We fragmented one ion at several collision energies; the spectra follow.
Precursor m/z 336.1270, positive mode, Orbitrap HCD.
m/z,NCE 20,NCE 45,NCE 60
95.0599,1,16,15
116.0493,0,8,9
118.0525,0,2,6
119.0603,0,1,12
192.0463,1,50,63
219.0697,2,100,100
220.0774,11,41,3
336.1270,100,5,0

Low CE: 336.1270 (C18H18N5S+) most intense. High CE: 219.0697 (C10H11N4S+) most intense.
1. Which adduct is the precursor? [M+H]+
2. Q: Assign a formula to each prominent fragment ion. 220.0774 C10H12N4S+; 219.0697 C10H11N4S+; 192.0463 C8H8N4S+
3. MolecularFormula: C18H17N5S
4. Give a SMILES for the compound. Nc1ccc(-c2nnc(SCc3ccccc3C#N)n2CC)cc1
